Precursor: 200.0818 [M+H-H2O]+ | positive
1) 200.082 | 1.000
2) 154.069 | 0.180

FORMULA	C11H11N3O2
INSTRUMENT	Orbitrap ID-X
COLLISION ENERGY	20% (normalized)
